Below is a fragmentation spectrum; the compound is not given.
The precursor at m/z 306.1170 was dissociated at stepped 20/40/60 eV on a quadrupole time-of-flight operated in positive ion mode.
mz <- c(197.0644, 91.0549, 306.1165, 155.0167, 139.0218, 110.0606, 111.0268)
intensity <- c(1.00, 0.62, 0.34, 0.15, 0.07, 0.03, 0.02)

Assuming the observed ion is [M+H]+, M is 306.1170 - 1.0073 = 305.1097 Da.
Mass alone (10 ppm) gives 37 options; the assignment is C16H19NO3S, error +3.8 ppm, RDBE 8.
MS2 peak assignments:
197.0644 C10H13O2S+, loss of C6H7NO
155.0167 C7H7O2S+, loss of C9H13NO
139.0218 C7H7OS+, loss of C9H13NO2
91.0549 C7H7+, loss of C9H13NO3S
Fragment-to-structure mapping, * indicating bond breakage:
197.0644 *CCCS(=O)(=O)c1cccc(C)c1
155.0167 *S(=O)(=O)c1cccc(C)c1
91.0549 *c1cccc(C)c1
Output: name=2-methyl-3-[3-(3-methylbenzenesulfonyl)propoxy]pyridine; formula=C16H19NO3S; smiles=Cc1cccc(S(=O)(=O)CCCOc2cccnc2C)c1
